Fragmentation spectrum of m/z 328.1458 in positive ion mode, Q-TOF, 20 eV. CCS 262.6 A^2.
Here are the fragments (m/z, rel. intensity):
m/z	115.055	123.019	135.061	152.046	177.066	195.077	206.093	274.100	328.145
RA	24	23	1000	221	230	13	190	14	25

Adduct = [M+H]+
Formula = C18H18FN3O2
Groups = amide; benzene ring; aryl fluoride
Smiles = O=C(c1cnc(OCC2CC2)cn1)N1CCC1c1ccccc1F
